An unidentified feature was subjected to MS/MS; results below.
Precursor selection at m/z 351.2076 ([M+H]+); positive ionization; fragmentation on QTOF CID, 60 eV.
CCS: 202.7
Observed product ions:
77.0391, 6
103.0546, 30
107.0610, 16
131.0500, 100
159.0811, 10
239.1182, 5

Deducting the [M+H]+ adduct from the precursor gives 351.2076 - 1.0073 = 350.2003 Da.
formula_candidates=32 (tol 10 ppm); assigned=C22H26N2O2; error=+2.6 ppm; rdbe=11
Product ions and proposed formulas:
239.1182 C15H15N2O+, loss of C7H12O
159.0811 C11H11O+, loss of C11H16N2O
131.0500 C9H7O+, loss of C13H20N2O
107.0610 C6H7N2+, loss of C16H20O2
103.0546 C8H7+, loss of C14H20N2O2
77.0391 C6H5+, loss of C16H22N2O2; phenyl
Fragment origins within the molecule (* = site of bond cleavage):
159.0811 *C(=O)c1ccc(C2CCC2)cc1
107.0610 *Nc1ccc(N*)cc1
Answer: 4-cyclobutyl-N-{4-[(oxan-4-yl)amino]phenyl}benzamide; C22H26N2O2; O=C(Nc1ccc(NC2CCOCC2)cc1)c1ccc(C2CCC2)cc1
